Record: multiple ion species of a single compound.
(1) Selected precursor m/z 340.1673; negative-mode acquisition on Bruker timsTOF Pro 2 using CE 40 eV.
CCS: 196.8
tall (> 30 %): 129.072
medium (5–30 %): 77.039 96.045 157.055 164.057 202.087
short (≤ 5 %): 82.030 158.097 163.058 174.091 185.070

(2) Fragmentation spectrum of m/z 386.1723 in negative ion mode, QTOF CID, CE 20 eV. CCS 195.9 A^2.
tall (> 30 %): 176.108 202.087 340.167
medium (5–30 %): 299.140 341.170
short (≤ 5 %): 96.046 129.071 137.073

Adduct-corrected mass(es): 341.1746 from 340.1673 as [M-H]-; 341.1741 from 386.1723 as [M+HCOO]-.
Formula	C19H23N3O3
Fragments	from the [M-H]- precursor, 202.087 C12H12NO2-, 157.055 C10H7NO-, 129.072 C10H9-, 96.045 C5H6NO-, 77.039 C6H5-
Smiles	C1CC1c1onc(C)c1NC(=O)NC(c1ccccc1)C1CCCO1
Name	3-(5-cyclopropyl-3-methyl-1,2-oxazol-4-yl)-1-[(oxolan-2-yl)(phenyl)methyl]urea
